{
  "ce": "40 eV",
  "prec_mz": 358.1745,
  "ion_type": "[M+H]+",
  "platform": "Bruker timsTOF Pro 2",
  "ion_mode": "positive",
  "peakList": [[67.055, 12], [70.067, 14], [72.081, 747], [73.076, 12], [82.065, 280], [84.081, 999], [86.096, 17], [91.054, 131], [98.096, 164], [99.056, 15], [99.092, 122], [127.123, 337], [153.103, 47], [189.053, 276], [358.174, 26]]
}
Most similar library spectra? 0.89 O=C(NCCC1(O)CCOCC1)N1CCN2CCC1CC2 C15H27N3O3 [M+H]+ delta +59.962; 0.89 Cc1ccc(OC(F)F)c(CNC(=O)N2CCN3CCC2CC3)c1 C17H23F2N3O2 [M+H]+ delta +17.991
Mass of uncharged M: 357.1664
Which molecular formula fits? C17H22F3N3O2
Diagnostic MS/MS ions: 91.054 = benzyl/tropylium, 84.081 = tetrahydropyridinium (piperidine type)
Annotation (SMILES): O=C(NCc1ccccc1OCC(F)(F)F)N1CCN2CCC1CC2
